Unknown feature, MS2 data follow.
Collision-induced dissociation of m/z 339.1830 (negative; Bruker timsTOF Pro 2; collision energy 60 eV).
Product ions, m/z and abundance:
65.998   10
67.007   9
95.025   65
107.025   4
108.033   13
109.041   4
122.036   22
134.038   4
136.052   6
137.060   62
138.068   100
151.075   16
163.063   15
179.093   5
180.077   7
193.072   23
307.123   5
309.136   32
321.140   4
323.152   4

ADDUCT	[M-H]-
FORMULA	C19H24N4O2
GROUPS	amide, phenol, aniline nitrogen, benzene ring, pyrrolidine, pyrimidine
SMILES	CCc1ccc(C2CCN(C(=O)c3cc(O)nc(N(C)C)n3)C2)cc1
NAME	2-(dimethylamino)-6-[3-(4-ethylphenyl)pyrrolidine-1-carbonyl]pyrimidin-4-ol
